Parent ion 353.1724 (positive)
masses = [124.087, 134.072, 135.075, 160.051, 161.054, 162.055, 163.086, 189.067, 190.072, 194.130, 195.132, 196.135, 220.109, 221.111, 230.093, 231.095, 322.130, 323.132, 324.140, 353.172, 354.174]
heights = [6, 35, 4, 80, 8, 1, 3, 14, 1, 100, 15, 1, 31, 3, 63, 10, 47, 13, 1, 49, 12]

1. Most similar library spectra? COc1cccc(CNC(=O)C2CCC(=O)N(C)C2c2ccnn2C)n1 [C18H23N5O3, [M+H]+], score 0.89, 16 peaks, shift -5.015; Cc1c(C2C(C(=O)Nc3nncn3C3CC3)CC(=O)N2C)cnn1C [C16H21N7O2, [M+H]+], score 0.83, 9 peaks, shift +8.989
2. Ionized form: [M+H]+
3. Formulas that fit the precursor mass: C20H23F3O2 (+0.3 ppm), C18H20N6O2 (+1.0 ppm), C13H21ClN10 (+3.4 ppm), C14H25F5O4 (-6.2 ppm), C22H24O4 (-6.6 ppm); 60 CHNOPSFCl formulas within 10 ppm
4. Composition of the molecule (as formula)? C18H20N6O2
5. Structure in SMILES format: CN1C(=O)CCC(C(=O)Nc2nc3ccccc3[nH]2)C1c1ccnn1C
6. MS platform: Bruker timsTOF Pro 2
7. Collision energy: 20 eV
8. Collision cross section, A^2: 181.8
